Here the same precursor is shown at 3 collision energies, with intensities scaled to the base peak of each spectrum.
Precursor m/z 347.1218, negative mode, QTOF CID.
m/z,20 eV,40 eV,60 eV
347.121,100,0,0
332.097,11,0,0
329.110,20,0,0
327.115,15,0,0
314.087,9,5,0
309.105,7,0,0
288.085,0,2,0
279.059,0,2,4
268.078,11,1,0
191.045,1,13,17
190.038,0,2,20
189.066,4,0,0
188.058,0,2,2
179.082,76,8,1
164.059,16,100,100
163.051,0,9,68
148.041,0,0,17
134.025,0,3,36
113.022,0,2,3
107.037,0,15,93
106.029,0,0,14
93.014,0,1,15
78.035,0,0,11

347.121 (C18H17F2N2O3-) is most intense at low collision energy but is overtaken by 164.059 (C8H8N2O2-) at high collision energy.
ADDUCT	[M-H]-
FRAGMENTS	332.097 C17H14F2N2O3-, 329.110 C18H15F2N2O2-, 327.115 C18H16FN2O3-, 268.078 C16H11FNO2-, 191.045 C9H7N2O3-, 190.038 C9H6N2O3-, 179.082 C9H11N2O2-, 164.059 C8H8N2O2-
FORMULA	C18H18F2N2O3
SMILES	CNC(=O)c1cc(OC)ccc1NC(=O)CCc1cc(F)ccc1F
